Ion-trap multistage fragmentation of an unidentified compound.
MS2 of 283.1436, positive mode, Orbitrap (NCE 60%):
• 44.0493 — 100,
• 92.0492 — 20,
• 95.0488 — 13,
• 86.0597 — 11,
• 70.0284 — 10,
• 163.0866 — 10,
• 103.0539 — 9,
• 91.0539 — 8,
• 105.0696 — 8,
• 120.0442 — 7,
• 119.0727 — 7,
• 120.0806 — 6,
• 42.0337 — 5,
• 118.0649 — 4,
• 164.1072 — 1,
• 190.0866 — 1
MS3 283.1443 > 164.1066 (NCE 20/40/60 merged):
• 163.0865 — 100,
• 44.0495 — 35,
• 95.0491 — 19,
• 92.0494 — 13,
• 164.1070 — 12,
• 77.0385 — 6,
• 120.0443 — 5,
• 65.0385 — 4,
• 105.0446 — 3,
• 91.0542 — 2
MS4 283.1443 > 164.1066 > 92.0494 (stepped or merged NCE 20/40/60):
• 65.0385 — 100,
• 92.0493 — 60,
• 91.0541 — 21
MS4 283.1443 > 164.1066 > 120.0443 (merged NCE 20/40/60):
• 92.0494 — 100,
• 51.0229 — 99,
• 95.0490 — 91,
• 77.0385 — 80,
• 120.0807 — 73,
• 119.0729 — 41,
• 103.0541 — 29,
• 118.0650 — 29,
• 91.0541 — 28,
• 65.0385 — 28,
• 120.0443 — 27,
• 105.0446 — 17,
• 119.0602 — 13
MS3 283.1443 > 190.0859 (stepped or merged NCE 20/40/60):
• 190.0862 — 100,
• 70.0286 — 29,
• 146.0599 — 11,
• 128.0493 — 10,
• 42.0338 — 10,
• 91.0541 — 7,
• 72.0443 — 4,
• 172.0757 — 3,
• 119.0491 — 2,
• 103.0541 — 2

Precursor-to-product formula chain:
C17H19N2O2+ -(C7H5NO)-> C10H14NO+ -(C4H8O)-> C6H6N+
C17H19N2O2+ -(C7H5NO)-> C10H14NO+ -(C3H8)-> C7H6NO+
C17H19N2O2+ -(C6H7N)-> C11H12NO2+
{"adduct": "[M+H]+", "formula": "C17H18N2O2", "smiles": "O=C(Nc1ccccc1)N1CCOCC1c1ccccc1"}
